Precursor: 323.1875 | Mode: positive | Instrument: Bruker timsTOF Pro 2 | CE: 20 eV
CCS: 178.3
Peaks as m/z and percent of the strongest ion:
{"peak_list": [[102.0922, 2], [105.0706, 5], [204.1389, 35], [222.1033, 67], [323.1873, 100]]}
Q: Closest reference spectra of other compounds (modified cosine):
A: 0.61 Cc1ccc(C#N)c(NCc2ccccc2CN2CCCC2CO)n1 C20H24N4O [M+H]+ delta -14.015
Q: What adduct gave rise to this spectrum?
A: [M+H]+
Q: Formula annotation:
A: C19H22N4O
Q: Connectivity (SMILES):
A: N#Cc1ccnc(NCc2ccccc2CN2CCC(O)CC2)c1
Q: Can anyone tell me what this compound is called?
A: 2-[({2-[(4-hydroxypiperidin-1-yl)methyl]phenyl}methyl)amino]pyridine-4-carbonitrile
